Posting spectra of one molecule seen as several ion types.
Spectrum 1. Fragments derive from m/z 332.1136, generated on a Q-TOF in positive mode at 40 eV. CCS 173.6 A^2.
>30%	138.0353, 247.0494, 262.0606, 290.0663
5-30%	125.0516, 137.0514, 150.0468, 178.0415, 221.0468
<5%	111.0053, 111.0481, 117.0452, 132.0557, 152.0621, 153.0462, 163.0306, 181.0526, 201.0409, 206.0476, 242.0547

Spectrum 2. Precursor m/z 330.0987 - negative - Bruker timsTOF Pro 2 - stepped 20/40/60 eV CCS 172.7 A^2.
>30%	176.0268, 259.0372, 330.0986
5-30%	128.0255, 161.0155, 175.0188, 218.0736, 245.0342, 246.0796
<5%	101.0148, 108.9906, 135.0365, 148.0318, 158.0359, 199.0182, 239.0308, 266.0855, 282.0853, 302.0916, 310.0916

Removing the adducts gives 331.1063 from 332.1136 as [M+H]+, 331.1060 from 330.0987 as [M-H]-.
Formula: C13H13F4N5O
Fragments: from the [M+H]+ precursor, 290.0663 C10H8F4N5O+; 138.0353 C7H5FNO+
Smiles: CC(C)n1nnnc1-c1ccc(NC(=O)CC(F)(F)F)cc1F
